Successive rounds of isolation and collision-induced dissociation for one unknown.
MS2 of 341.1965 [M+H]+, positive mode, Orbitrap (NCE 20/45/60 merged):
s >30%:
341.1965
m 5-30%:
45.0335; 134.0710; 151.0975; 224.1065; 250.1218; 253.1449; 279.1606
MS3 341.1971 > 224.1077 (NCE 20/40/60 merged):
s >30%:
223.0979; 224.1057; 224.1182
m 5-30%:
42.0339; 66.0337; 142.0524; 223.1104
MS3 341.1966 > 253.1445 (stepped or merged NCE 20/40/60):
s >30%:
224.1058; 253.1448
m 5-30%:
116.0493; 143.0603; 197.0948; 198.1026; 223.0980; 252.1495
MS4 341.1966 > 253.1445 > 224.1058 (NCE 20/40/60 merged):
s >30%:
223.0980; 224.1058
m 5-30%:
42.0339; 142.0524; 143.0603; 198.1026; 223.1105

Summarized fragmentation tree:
C19H25N4O2+ -(C4H8O2)-> C15H17N4+ -(C2H5)-> C13H12N4+
Formula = C19H24N4O2
Smiles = CCc1nn2c(NCCOCCO)cc(C)nc2c1-c1ccccc1
